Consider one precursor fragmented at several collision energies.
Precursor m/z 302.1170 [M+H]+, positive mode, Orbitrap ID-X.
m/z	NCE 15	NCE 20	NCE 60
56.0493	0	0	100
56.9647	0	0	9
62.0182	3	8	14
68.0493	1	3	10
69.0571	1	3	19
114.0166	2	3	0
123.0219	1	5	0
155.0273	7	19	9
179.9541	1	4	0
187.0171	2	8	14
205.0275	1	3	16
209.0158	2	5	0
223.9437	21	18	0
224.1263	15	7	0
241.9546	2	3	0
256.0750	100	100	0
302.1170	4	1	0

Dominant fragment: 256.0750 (C10H14N3O3S+) at low energy, 56.0493 (C3H6N+) at high energy.
fragments: 256.0750 C10H14N3O3S+, 205.0275 C6H9N2O4S+, 187.0171 C6H7N2O3S+, 69.0571 C4H7N+, 68.0493 C4H6N+, 56.0493 C3H6N+
formula: C12H19N3O4S
name: ethyl 1,5-dimethyl-3-(pyrrolidin-1-ylsulfonyl)-1H-pyrazole-4-carboxylate
smiles: CCOC(=O)c1c(S(=O)(=O)N2CCCC2)nn(C)c1C
